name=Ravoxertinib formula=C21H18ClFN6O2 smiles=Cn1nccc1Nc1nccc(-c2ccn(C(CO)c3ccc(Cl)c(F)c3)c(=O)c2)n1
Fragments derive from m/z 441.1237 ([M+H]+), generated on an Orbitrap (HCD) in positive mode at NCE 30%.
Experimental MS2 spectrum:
tall (over 30%):
269.115 [C13H13N6O+]
medium (5 to 30%):
173.016 [C8H7ClFO+], 153.010 [C8H6ClO+], 125.015 [C7H6Cl+]
short (up to 5%):
137.039 [C8H6FO+], 109.045 [C7H6F+]
